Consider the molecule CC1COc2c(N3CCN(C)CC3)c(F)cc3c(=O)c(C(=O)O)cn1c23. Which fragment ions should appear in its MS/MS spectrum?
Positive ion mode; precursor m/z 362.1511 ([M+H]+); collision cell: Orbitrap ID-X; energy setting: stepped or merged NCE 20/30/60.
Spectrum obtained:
318.1609 (100.0) C17H21FN3O2+
261.1030 (65.5) C14H14FN2O2+
362.1507 (54.6) C18H21FN3O4+
221.0719 (23.2) C11H10FN2O2+
58.0650 (18.4) C3H8N+
219.0562 (15.8) C11H8FN2O2+
205.0406 (12.6) C10H6FN2O2+
179.0376 (9.6) C9H6FNO2+
